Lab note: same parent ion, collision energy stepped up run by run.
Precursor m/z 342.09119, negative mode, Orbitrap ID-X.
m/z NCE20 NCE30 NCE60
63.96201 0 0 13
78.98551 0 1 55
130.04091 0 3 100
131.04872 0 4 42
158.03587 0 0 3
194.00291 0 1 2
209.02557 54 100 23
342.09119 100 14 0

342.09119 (C17H16N3O3S-) is most intense at low collision energy but is overtaken by 130.04091 (C7H4N3-) at high collision energy.
ADDUCT	[M-H]-
FRAGMENTS	131.04872 C7H5N3-; 130.04091 C7H4N3-; 78.98551 CH3O2S-; 63.96201 O2S-
FORMULA	C17H17N3O3S
SMILES	CC(c1ccccc1)c1nc(-c2ccc(NS(C)(=O)=O)cc2)no1
